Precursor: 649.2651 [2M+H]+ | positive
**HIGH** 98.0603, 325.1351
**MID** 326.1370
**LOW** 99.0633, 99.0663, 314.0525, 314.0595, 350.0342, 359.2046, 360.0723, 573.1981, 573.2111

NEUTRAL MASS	324.1285
FORMULA	C16H18F2N2O3
FRAGMENTS	98.0603 C5H8NO+
GROUPS	amide, lactam, benzene ring, morpholine, aryl fluoride
SMILES	CN1C(=O)CCC1C(=O)N1CCOC(c2ccc(F)c(F)c2)C1
INSTRUMENT	Bruker timsTOF Pro 2
COLLISION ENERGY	stepped 20/40/60 eV
CCS	247.1
